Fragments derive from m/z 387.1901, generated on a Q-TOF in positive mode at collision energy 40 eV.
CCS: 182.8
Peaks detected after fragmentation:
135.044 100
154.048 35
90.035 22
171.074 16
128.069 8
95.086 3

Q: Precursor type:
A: [M+H]+
Q: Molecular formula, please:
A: C19H25F3N2O3
Q: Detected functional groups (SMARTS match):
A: urea, benzene ring, trifluoromethyl
Q: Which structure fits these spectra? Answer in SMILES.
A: CN(CCC(F)(F)F)C(=O)NCC1(c2ccc3c(c2)OCO3)CCCCC1
Q: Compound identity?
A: 1-{[1-(1,3-dioxaindan-5-yl)cyclohexyl]methyl}-3-methyl-3-(3,3,3-trifluoropropyl)urea
